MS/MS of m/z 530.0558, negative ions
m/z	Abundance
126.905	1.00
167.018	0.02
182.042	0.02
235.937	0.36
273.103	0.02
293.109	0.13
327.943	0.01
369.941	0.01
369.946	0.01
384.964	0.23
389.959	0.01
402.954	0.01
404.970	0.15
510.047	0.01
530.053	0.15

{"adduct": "[M-H]-", "neutral_mass": "531.0631", "formula": "C21H21F3IN3O2", "fragments": "235.937 C6H4FIN-, 126.905 I-", "class": "Benzoic acids and derivatives", "groups": "amide; alcohol; secondary amine; aniline nitrogen; benzene ring; piperidine; aryl fluoride", "name": "Cobimetinib", "smiles": "O=C(c1ccc(F)c(F)c1Nc1ccc(I)cc1F)N1CC(O)(C2CCCCN2)C1", "instrument": "Orbitrap ID-X, MSn scans merged into one pseudo-MS2", "collision_energy": "merged NCE 20/30/40/60"}
